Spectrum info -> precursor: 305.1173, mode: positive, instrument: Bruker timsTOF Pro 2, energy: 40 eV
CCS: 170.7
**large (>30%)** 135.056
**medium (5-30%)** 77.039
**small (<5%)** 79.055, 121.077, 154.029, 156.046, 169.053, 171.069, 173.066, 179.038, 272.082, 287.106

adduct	[M+H]+
formula	C15H17ClN4O
fragments	171.069 C8H12ClN2+; 135.056 C7H7N2O+; 77.039 C6H5+
diagnostic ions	77.039 = phenyl
smiles	CN(C)c1c(Cl)cccc1NC(=O)c1cc(C2CC2)[nH]n1
